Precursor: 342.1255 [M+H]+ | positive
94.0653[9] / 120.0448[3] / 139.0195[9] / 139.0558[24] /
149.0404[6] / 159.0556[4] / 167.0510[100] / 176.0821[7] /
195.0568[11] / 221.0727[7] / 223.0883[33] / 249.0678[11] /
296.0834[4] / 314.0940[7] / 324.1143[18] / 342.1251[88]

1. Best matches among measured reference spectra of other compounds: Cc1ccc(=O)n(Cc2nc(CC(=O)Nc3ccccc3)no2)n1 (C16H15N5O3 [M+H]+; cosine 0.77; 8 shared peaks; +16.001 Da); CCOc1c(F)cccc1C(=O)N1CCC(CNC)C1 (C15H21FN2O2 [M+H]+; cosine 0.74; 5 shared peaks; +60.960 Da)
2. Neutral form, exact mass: 341.1176
3. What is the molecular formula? C18H16FN3O3
4. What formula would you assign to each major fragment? 324.1143 C18H15FN3O2+, 223.0883 C11H12FN2O2+, 139.0558 C8H8FO+
5. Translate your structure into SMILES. CCOc1c(F)cccc1-c1nc(CC(=O)Nc2ccccc2)no1
6. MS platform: Bruker timsTOF Pro 2
7. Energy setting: 20 eV
8. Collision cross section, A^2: 176.9
